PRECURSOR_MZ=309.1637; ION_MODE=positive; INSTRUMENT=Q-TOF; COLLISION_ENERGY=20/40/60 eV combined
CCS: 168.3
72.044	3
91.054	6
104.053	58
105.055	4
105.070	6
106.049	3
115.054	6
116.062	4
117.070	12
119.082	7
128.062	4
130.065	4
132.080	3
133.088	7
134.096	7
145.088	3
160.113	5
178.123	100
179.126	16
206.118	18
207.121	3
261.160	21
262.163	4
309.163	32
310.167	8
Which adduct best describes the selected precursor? [M+H]+. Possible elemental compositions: C16H24N2O2S (+1.9 ppm), C9H21FN8OS (+6.9 ppm), C13H26Cl2N4 (+9.6 ppm); 28 CHNOPSFCl formulas within 10 ppm. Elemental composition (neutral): C16H24N2O2S. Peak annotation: 261.160 C15H21N2O2+; 178.123 C11H16NO+; 104.053 C4H10NS+. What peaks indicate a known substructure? 91.054 = benzyl/tropylium. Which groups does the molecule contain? amide, primary amine, thioether, benzene ring, morpholine. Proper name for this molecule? 2-amino-1-[2-(2-methylphenyl)morpholin-4-yl]-4-(methylsulfanyl)butan-1-one. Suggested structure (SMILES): CSCCC(N)C(=O)N1CCOC(c2ccccc2C)C1.
